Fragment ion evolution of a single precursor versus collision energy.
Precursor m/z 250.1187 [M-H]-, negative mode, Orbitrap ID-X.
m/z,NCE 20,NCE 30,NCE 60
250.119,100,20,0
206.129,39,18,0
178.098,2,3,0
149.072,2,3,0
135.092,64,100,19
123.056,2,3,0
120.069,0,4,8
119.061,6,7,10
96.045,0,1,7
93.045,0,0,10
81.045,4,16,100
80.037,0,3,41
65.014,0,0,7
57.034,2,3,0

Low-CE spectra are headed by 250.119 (C12H16N3O3-); high-CE spectra are headed by 81.045 (C4H5N2-).
1. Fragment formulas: 206.129 C11H16N3O-; 135.092 C8H11N2-; 119.061 C7H7N2-; 93.045 C5H5N2-; 81.045 C4H5N2-; 80.037 C4H4N2-
2. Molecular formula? C12H17N3O3
3. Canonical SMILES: CCN1C(=O)CCC(C(=O)O)C1c1nccn1C
